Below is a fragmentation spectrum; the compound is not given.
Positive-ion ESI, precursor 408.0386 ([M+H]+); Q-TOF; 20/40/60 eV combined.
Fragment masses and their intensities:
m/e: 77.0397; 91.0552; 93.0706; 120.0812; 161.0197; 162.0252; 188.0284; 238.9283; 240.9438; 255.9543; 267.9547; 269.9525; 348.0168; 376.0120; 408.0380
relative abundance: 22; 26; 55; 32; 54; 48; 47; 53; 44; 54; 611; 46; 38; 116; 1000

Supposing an [M+H]+ ion, M works out to 408.0386 - 1.0073 = 407.0313 Da.
Elemental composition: C17H18BrN3O2S, +2.5 ppm, RDBE 10.
Fragment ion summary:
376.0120 C16H15BrN3OS+, loss of methanol (CH4O)
267.9547 C9H7BrN3S+, loss of C8H12O2
255.9543 C8H7BrN3S+, loss of C9H12O2
238.9283 C8H4BrN2S+, loss of C9H15NO2
188.0284 C9H6N3S+, loss of C8H13BrO2
162.0252 C8H6N2S+, loss of C9H13BrNO2
93.0706 C7H9+, loss of C10H10BrN3O2S
Assign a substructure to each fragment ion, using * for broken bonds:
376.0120 *C(=O)C1CC12CCN(c1ccc(-c3ccc(Br)s3)nn1)CC2
255.9543 *N(*)c1ccc(-c2ccc(Br)s2)nn1
238.9283 *c1ccc(-c2ccc(Br)s2)nn1
162.0252 *c1ccc(-c2ccc(*)s2)nn1
Output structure COC(=O)C1CC12CCN(c1ccc(-c3ccc(Br)s3)nn1)CC2, formula C17H18BrN3O2S.
Exact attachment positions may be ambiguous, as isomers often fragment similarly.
